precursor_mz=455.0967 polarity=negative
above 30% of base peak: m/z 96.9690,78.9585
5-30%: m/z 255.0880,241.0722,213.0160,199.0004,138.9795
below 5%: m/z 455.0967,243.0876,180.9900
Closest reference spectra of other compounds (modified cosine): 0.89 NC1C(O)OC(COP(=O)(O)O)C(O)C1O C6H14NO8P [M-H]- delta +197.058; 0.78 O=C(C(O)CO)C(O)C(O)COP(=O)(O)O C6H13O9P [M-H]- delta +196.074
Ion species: [M-H]-
What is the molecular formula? C17H21N4O9P
Give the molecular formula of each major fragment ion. 138.9795 C2H4O5P-; 96.9690 H2O4P-; 78.9585 O3P-
Unsaturation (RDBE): 10
Compound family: Flavin nucleotides
To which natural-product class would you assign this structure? Alkaloids; Pseudoalkaloids
Structure, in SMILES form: Cc1cc2nc3c(=O)[nH]c(=O)nc-3n(CC(O)C(O)C(O)COP(=O)(O)O)c2cc1C
Assigned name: flavin mononucleotide
Which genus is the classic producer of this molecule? Homo
Instrument: Orbitrap ID-X
Energy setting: NCE 30%
